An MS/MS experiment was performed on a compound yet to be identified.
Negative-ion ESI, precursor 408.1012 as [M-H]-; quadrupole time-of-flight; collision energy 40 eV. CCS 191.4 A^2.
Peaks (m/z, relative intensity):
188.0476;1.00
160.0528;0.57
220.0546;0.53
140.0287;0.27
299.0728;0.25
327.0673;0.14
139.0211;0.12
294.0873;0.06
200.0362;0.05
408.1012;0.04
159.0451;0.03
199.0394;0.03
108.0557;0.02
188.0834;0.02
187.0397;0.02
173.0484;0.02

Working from [M-H]-: M = 408.1012 + 1.0073 = 409.1085 Da.
Formula: C21H19N3O4S, -2.8 ppm, RDBE 14 (one of 192 candidates at 10 ppm).
Assign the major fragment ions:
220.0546 C10H10N3OS-, loss of C11H8O3
160.0528 C8H6N3O-, loss of C13H12O3S
159.0451 C10H7O2-, loss of C11H11N3O2S
140.0287 C5H6N3S-, loss of C16H12O4
Product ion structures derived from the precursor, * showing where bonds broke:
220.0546 *Sc1nnc(C2CC2)n1Cc1ccco1
159.0451 *c1ccc2c(*)cc(=O)oc2c1C
140.0287 *Sc1nnc(C2CC2)n1*
The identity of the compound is Cc1c(O)ccc2c(CSc3nnc(C4CC4)n3Cc3ccco3)cc(=O)oc12, formula C21H19N3O4S.
